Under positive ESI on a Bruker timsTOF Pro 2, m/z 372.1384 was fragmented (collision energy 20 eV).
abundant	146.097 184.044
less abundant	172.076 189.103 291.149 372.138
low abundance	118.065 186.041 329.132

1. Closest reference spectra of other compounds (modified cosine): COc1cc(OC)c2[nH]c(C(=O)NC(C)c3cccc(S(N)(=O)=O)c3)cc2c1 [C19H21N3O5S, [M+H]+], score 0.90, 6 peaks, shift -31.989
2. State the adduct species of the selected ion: [M+H]+
3. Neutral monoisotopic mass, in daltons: 371.1304
4. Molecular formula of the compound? C19H21N3O3S
5. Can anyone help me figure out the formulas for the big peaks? 291.149 C19H19N2O+; 184.044 C8H10NO2S+; 146.097 C10H12N+
6. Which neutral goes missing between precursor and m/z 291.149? H3NO2S
7. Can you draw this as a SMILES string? CCn1c(C(=O)NC(C)c2ccc(S(N)(=O)=O)cc2)cc2ccccc21
